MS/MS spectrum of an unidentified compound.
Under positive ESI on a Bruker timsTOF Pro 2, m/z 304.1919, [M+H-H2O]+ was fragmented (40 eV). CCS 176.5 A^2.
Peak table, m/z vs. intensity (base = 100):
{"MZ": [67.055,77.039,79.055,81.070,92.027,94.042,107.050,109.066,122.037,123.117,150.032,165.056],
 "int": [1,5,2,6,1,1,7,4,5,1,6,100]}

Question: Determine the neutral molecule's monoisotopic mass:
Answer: 321.1940
Question: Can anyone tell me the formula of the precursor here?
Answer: C18H26NO3+
Question: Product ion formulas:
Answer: 165.056 C9H9O3+, 122.037 C7H6O2+, 107.050 C7H7O+, 81.070 C6H9+, 77.039 C6H5+
Question: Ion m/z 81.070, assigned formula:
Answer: C6H9+
Question: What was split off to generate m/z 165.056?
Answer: C9H17N
Question: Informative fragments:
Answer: 77.039 = phenyl
Question: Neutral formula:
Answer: C18H27NO4
Question: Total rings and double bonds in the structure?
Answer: 6
Question: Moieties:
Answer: amide, alcohol, methoxy, benzene ring
Question: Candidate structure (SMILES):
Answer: COc1ccc(OC)c(C(=O)NCC(C)(O)C2CCCCC2)c1
Question: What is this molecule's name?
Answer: N-(2-cyclohexyl-2-hydroxypropyl)-2,5-dimethoxybenzamide
